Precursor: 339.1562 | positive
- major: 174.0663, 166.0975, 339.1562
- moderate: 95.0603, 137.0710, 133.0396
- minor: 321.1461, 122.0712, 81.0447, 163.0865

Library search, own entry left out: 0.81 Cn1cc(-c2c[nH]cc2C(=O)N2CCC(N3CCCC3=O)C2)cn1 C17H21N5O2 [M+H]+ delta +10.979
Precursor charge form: [M+H]+
Formula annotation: C17H18N6O2
Annotated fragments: 174.0663 C9H8N3O+, 166.0975 C8H12N3O+, 133.0396 C7H5N2O+
Sum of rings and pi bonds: 12
Structure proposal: Cc1nc2ccc(NC(=O)c3cc(N4CCOCC4)ncn3)cc2[nH]1
MS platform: Orbitrap ID-X
Which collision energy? stepped or merged NCE 20/45/60
